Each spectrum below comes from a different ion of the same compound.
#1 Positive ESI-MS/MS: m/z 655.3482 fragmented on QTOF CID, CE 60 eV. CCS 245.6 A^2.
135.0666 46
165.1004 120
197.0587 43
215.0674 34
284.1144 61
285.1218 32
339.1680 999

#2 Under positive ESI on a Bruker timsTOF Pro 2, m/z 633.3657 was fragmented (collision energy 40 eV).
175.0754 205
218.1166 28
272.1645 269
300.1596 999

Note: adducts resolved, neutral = 316.1795 from 655.3482 as [2M+Na]+, 316.1792 from 633.3657 as [2M+H]+.
Question: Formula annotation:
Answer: C18H24N2O3
Question: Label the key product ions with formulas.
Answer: from the [2M+Na]+ precursor, 339.1680 C18H24N2NaO3+, 285.1218 C14H18N2NaO3+, 197.0587 C13H9O2+, 165.1004 C7H14N2NaO+
Question: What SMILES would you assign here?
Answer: CN(C(=O)c1ccccc1OCC1CC1)C1(C(N)=O)CCCC1
